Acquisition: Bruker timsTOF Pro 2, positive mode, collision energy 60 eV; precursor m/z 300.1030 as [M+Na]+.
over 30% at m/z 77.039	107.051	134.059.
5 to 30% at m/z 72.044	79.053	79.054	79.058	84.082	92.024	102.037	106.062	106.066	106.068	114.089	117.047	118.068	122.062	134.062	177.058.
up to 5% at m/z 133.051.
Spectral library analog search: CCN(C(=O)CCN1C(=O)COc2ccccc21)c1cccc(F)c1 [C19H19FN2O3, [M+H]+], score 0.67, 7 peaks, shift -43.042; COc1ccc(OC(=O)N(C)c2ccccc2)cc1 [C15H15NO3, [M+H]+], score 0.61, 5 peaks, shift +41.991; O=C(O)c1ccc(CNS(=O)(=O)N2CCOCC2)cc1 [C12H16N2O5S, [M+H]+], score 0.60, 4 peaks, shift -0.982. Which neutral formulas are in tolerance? C15H19NO2S (+0.5 ppm), C7H18ClF2N5O2 (+7.5 ppm), C15H16FNO3 (+8.5 ppm), C13H18F3NS (+9.3 ppm); 18 CHNOPSFCl formulas within 10 ppm. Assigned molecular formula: C15H19NO2S. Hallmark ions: 77.039 = phenyl. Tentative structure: Cc1cc(CS(=O)Cc2ccc(C(C)C)cc2)no1. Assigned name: 5-methyl-3-({[4-(propan-2-yl)phenyl]methanesulfinyl}methyl)-1,2-oxazole.
